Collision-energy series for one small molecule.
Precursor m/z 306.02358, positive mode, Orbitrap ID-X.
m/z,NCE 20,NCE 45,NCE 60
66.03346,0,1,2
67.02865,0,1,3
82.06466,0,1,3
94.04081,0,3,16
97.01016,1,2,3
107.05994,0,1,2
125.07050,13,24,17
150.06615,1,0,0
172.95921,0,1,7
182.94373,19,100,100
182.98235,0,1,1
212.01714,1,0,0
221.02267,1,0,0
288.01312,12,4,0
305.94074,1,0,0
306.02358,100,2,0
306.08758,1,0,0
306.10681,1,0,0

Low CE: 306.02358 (C13H13BrN3O+) most intense. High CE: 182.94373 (C7H4BrO+) most intense.
Anyone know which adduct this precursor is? [M+H]+. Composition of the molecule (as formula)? C13H12BrN3O. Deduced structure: Cc1cc(C)nc(NC(=O)c2ccccc2Br)n1.
